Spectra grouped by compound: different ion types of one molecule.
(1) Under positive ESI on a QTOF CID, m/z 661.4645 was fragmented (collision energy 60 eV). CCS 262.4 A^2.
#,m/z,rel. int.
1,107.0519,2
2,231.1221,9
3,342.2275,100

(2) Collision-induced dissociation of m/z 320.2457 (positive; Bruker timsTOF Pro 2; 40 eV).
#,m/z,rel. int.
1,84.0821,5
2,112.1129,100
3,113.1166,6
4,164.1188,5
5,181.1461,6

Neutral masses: 319.2376 from 661.4645 as [2M+Na]+; 319.2384 from 320.2457 as [M+H]+.
Formula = C17H29N5O
Fragments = from the [M+H]+ precursor, 181.1461 C9H17N4+; 164.1188 C9H14N3+; 112.1129 C7H14N+; 84.0821 C5H10N+
Smiles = CCN1CCCCC1C(=O)NCCc1nnc2n1CCCCC2
Name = 1-ethyl-N-(2-{5H,6H,7H,8H,9H-[1,2,4]triazolo[4,3-a]azepin-3-yl}ethyl)piperidine-2-carboxamide
